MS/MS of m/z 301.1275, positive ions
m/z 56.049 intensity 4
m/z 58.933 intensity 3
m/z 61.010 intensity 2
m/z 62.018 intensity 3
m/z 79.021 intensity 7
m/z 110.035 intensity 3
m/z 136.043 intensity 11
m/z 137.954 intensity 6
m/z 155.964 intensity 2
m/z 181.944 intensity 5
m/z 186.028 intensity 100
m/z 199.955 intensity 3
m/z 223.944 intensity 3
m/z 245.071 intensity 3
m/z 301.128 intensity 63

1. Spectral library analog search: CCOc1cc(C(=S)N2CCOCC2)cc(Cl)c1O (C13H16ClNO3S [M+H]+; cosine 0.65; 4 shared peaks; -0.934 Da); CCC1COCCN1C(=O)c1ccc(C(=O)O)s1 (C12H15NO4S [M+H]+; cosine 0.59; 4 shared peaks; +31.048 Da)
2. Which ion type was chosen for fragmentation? [M+Na]+
3. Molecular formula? C13H18N4O3
4. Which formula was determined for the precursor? C13H18N4NaO3+
5. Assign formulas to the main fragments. 186.028 C7H5N3NaO2+; 56.049 C3H6N+
6. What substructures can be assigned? amide, urea, pyridine
7. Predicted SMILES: CN(CC1CCOC1)C(=O)Nc1cccc(C(N)=O)n1
8. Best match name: 6-({methyl[(oxolan-3-yl)methyl]carbamoyl}amino)pyridine-2-carboxamide
9. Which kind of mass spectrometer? Orbitrap ID-X, MSn scans merged into one pseudo-MS2
10. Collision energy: stepped or merged NCE 20/30/40/60
